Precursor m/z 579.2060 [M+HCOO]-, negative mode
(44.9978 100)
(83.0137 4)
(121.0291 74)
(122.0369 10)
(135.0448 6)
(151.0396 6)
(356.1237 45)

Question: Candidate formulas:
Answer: C25H33ClFN6O2P (+0.5 ppm), C19H35ClN10O2S2 (+0.7 ppm), C21H32F2N6O6S (+1.1 ppm), C27H34O11 (-4.3 ppm); 223 CHNOPSFCl formulas within 5 ppm
Question: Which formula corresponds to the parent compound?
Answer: C27H34O11
Question: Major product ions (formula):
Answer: 356.1237 C20H20O6-; 121.0291 C7H5O2-; 44.9978 CHO2-
Question: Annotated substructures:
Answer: alcohol; methoxy; glycoside; benzene ring
Question: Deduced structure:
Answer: COc1ccc(C2OCC3C(c4ccc(OC5OC(CO)C(O)C(O)C5O)c(OC)c4)OCC23)cc1OC
Question: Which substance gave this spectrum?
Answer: Phillyrin
Question: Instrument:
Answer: Orbitrap ID-X
Question: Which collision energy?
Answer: NCE 60%
